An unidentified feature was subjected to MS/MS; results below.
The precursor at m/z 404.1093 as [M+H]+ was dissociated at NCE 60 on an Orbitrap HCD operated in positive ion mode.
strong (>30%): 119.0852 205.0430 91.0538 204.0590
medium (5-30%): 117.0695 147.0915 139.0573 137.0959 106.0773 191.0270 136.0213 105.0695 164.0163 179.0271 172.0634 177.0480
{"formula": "C19H21N3O3S2", "smiles": "Cc1cc(C)c(S(=O)(=O)NCCn2nc(-c3cccs3)ccc2=O)cc1C"}
